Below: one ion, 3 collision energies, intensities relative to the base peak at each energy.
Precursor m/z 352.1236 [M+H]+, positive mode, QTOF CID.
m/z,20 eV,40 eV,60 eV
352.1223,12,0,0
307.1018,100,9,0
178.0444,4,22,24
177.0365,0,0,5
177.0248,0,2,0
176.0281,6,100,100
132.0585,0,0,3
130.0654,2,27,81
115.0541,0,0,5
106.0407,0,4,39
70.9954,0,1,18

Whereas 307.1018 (C17H15N4S+) is the most intense fragment under gentle conditions, 176.0281 (C8H6N3S+) prevails under harsh ones.
{"fragments": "307.1018 C17H15N4S+; 178.0444 C8H8N3S+; 176.0281 C8H6N3S+; 130.0654 C9H8N+", "formula": "C18H17N5OS", "smiles": "NC(=O)C1Cc2ccccc2CN1Cc1csc(-c2ncccn2)n1"}
